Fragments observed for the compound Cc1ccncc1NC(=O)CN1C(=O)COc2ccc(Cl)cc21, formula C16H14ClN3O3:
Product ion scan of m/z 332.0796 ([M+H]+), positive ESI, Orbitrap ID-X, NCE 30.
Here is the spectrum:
Intense [30-100%]	196.0161 [C9H7ClNO2+]; 109.0760 [C6H9N2+]; 168.0212 [C8H7ClNO+]
Moderate [5-30%]	332.0798 [C16H15ClN3O3+]; 224.0113 [C10H7ClNO3+]
